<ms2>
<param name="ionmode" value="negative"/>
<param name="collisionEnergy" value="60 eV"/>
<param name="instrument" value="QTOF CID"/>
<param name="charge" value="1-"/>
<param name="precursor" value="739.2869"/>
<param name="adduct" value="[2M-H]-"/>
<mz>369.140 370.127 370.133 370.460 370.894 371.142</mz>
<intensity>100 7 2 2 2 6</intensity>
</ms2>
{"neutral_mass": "370.1463", "formula": "C19H22N4O2S"}
